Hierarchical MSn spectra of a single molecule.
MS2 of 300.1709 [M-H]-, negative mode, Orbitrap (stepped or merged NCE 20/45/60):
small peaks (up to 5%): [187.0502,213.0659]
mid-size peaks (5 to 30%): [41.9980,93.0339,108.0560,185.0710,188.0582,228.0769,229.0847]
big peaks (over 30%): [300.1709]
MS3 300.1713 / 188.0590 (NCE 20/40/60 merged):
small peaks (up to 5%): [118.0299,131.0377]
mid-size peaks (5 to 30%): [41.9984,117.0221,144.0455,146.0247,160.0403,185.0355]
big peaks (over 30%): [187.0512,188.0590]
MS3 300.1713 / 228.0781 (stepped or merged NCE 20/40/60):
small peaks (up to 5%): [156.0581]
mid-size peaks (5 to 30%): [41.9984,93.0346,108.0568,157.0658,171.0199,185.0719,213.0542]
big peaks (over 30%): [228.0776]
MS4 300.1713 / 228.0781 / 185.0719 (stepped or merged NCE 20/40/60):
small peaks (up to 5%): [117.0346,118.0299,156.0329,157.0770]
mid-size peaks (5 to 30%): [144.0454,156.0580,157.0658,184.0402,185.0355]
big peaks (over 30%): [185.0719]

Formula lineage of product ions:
C17H22N3O2-, minus C5H12 gives C12H10N3O2-, minus CHNO gives C11H9N2O-
FORMULA: C17H23N3O2
SMILES: CCCCCOc1ccc(C(=O)Nc2cc(C)nn2C)cc1
